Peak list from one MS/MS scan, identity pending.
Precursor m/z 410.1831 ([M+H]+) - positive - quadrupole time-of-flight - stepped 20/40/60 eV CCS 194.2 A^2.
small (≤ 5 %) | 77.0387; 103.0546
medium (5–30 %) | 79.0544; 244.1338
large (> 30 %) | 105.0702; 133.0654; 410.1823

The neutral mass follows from [M+H]+ as 410.1831 - 1.0073 = 409.1758 Da.
Searched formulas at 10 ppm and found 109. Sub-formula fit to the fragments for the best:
C14H20F5N9 -0.9 ppm, 100%
C22H19N9 -1.3 ppm, 100%
C24H22F3N3 -1.9 ppm, 100%
C21H23N5O4 +2.0 ppm, 100%
Tied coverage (C21H23N5O4 / C22H19N9). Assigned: C21H23N5O4 | +2.0 ppm | RDBE 13
Going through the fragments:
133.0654 C9H9O+, loss of C12H15N5O3
105.0702 C8H9+, loss of C13H15N5O4
103.0546 C8H7+, loss of C13H17N5O4
77.0387 C6H5+, loss of C15H19N5O4; phenyl
In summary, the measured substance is c1(-c2noc(C3CCCN(C(=O)c4cc(C)cc(C)c4)C3)n2)cn(C)c(=O)[nH]c1=O, of composition C21H23N5O4.
